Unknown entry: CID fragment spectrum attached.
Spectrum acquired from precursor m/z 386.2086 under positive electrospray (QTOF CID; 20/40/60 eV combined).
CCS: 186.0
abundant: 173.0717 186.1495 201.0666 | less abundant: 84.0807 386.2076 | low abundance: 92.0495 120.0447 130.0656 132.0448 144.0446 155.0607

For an [M+H]+ ion, the uncharged species has mass 386.2086 - 1.0073 = 385.2013 Da.
Got 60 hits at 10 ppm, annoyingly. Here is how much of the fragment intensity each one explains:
C14H27N9O2S +1.2 ppm, 63%
C12H29FN7O4P +2.7 ppm, 95%
C21H27N3O4 +3.0 ppm, 100%
The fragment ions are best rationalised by C21H27N3O4 (delta +3.0 ppm, RDBE 10).
Fragment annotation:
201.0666 C11H9N2O2+, loss of C10H19NO2
186.1495 C10H20NO2+, loss of C11H8N2O2
173.0717 C10H9N2O+, loss of C11H19NO3
155.0607 C10H7N2+, loss of C11H21NO4
132.0448 C8H6NO+, loss of C13H22N2O3
130.0656 C9H8N+, loss of C12H20N2O4
84.0807 C5H10N+, loss of C16H18N2O4; tetrahydropyridinium (piperidine type)
Which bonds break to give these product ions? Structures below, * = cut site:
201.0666 *C(=O)CCc1nc2ccccc2c(=O)[nH]1
186.1495 *N1CCC(OCC2CCCO2)CC1
173.0717 *CCc1nc2ccccc2c(=O)[nH]1
84.0807 *C1CCN(*)CC1
Verdict: 2-(3-oxo-3-{4-[(oxolan-2-yl)methoxy]piperidin-1-yl}propyl)-3,4-dihydroquinazolin-4-one, formula C21H27N3O4, SMILES O=C(CCc1nc2ccccc2c(=O)[nH]1)N1CCC(OCC2CCCO2)CC1.
